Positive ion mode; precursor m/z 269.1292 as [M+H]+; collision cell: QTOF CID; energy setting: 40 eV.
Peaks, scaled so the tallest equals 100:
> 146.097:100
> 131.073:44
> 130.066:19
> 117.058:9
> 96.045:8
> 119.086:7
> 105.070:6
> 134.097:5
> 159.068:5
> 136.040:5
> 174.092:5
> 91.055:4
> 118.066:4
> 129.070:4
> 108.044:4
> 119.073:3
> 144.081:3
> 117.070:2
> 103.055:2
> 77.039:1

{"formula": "C16H16N2O2", "groups": "amide, benzene ring, pyridine", "smiles": "Cc1ccc2c(c1)CCN2C(=O)COc1cccnc1"}
